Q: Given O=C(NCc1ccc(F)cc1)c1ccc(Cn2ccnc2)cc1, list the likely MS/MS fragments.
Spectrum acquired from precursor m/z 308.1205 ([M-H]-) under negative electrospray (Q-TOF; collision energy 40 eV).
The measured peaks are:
strong (>30%): 67.0306 [C3H3N2-] 157.0766 [C10H9N2-]
medium (5-30%): 95.0314 [C6H4F-] 150.0348 156.0688 [C10H8N2-] 156.0724
weak (<5%): 122.0391
Ion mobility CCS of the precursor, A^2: 181.9
